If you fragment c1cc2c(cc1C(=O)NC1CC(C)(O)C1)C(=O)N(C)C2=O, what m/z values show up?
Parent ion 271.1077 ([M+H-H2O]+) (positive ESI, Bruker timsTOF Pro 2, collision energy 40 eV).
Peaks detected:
+++ (over 30%): 103.0185 [C7H3O+] / 160.0399 [C9H6NO2+] / 188.0358 [C10H6NO3+]
++ (5 to 30%): 75.0232 [C6H3+]
Ion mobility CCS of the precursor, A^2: 164.9
